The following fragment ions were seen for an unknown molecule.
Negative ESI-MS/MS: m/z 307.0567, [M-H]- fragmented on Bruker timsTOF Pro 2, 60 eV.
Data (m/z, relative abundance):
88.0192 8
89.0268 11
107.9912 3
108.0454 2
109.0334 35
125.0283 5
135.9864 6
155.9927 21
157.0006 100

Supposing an [M-H]- ion, M works out to 307.0567 + 1.0073 = 308.0640 Da.
Accurate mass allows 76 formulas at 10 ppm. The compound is C14H13FN2O3S (+2.9 ppm, 9 rings plus double bonds).
So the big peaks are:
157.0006 C6H4FNOS-, loss of C8H8NO2
155.9927 C6H3FNOS-, loss of C8H9NO2
135.9864 C6H2NOS-, loss of C8H10FNO2
89.0268 C6H3N-, loss of C8H9FNO3S
88.0192 C6H2N-, loss of C8H10FNO3S
Explained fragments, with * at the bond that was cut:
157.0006 *Nc1ccc(S(*)=O)c(F)c1
155.9927 *Nc1ccc(S(*)=O)c(F)c1
It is N-(3-fluoro-4-methanesulfinylphenyl)-6-methyl-4-oxo-1,4-dihydropyridine-3-carboxamide, C14H13FN2O3S; SMILES string Cc1cc(=O)c(C(=O)Nc2ccc(S(C)=O)c(F)c2)c[nH]1.
